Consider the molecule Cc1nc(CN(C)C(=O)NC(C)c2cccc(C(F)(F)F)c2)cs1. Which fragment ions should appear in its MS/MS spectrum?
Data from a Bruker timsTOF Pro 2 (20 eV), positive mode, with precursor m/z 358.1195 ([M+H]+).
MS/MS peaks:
[112.022,160] <C5H6NS+>
[143.064,999]
[145.061,50]
Ion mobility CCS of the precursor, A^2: 173.5
